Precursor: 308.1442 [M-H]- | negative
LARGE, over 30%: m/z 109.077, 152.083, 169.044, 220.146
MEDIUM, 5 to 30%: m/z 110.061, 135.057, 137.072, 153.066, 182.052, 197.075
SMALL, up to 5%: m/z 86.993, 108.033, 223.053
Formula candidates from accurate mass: C15H23N3O2S (+1.2 ppm), C10H18F3N7O (-3.3 ppm), C17H21F2NO2 (-8.3 ppm), C12H25Cl2N5 (+9.0 ppm); 27 CHNOPSFCl formulas within 10 ppm. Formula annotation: C15H23N3O2S. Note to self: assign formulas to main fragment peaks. 197.075 C9H13N2OS-; 182.052 C8H10N2OS-; 169.044 C7H9N2OS-; 137.072 C7H9N2O-; 135.057 C7H7N2O-; 110.061 C6H8NO-; 109.077 C6H9N2-. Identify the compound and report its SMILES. CCCc1cc(O)nc(SC(C)C(=O)NC2CCCC2)n1. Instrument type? Bruker timsTOF Pro 2. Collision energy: 40 eV. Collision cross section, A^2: 176.9.
